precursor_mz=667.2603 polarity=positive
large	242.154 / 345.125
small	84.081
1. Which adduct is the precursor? [2M+Na]+
2. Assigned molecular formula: C16H22N2O3S
3. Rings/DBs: 7
4. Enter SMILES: Cc1ccccc1C1CC1C(=O)N1CCCC1CS(N)(=O)=O
5. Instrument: Bruker timsTOF Pro 2
6. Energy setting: 60 eV
7. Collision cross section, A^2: 254.5
